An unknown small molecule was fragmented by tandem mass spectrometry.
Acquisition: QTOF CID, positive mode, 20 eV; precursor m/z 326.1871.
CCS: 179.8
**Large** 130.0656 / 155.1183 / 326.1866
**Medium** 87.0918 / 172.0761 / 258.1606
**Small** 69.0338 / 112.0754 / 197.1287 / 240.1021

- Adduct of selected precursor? [M+H]+
- formula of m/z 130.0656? C9H8N+
- Do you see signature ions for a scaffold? 130.0656 = indolylmethyl (quinolinium)
- What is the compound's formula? C19H23N3O2
- Predicted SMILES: O=C(CCc1c[nH]c2ccccc12)N1CCN(C(=O)C2CC2)CC1
